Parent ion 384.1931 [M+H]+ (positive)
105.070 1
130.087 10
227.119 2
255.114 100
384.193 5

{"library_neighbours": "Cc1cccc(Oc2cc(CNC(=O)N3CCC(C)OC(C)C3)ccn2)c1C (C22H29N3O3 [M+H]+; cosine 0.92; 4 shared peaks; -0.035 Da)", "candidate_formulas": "C20H30ClNO4 (-1.3 ppm), C21H25N3O4 (+3.4 ppm), C16H25F4N3O3 (+6.8 ppm); 69 CHNOPSFCl formulas within 10 ppm", "formula": "C21H25N3O4", "smiles": "Cc1cccc(Oc2cc(CNC(=O)N3CC4COCC(C3)O4)ccn2)c1C", "instrument": "Bruker timsTOF Pro 2", "collision_energy": "40 eV"}
